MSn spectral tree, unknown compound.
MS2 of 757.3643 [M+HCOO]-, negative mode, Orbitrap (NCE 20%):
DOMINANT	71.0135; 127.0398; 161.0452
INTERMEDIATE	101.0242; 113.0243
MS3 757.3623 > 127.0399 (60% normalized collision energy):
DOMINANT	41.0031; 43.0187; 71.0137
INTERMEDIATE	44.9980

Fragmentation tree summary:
C37H57O16- -(C31H50O13)-> C6H7O3-
Q: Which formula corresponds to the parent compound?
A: C36H56O14
Q: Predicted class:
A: Lipids and lipid-like molecules > Steroids and steroid derivatives > Steroid lactones
Q: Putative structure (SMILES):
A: COC1C(O)C(OC2CC(O)C3(C)C(CCC4C3CCC3(C)C(C5=CC(=O)OC5)CCC43O)C2)OC(C)C1OC1OC(CO)C(O)C(O)C1O
Q: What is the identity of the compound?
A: Acobioside a
